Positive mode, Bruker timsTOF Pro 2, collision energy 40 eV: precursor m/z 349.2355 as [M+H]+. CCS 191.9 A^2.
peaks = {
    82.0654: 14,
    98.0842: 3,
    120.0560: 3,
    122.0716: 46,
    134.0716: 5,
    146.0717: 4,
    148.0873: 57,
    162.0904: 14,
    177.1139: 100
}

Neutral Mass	348.2274
Fragments	177.1139 C9H13N4+, 148.0873 C8H10N3+, 122.0716 C6H8N3+
Formula	C17H28N6O2
Smiles	CN(CC(=O)NC(C)(C)C)C(=O)CN1CCN(c2cnccn2)CC1
